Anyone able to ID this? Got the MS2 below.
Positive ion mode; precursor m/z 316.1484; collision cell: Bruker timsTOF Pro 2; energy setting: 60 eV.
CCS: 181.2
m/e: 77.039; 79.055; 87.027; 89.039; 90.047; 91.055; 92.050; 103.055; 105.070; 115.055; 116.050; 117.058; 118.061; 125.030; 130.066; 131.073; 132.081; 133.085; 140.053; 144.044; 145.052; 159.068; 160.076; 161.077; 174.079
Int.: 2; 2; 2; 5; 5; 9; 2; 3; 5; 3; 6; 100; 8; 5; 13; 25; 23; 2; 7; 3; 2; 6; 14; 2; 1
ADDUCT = [M+H]+
NEUTRAL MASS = 315.1405
PRECURSOR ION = C17H22N3OS+
FORMULA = C17H21N3OS
RDBE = 9
GROUPS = amide; pyridine; thiazole
SMILES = CCc1cnc(CCNC(=O)c2ccc(C)nc2C2CC2)s1
